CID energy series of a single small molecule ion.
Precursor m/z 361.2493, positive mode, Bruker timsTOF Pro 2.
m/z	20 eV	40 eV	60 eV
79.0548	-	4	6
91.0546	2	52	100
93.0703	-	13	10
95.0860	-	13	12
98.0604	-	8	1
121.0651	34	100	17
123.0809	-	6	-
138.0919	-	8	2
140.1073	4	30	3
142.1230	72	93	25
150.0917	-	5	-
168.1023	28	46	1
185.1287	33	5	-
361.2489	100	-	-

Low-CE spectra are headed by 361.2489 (C21H33N2O3+); high-CE spectra are headed by 91.0546 (C7H7+).
{"adduct": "[M+H]+", "fragments": "185.1287 C9H17N2O2+, 168.1023 C9H14NO2+, 142.1230 C8H16NO+, 140.1073 C8H14NO+, 121.0651 C8H9O+, 95.0860 C7H11+, 93.0703 C7H9+, 91.0546 C7H7+", "formula": "C21H32N2O3", "smiles": "COc1ccccc1CC(NC(=O)N1CCC(C2CCOC2)C1)C(C)C"}
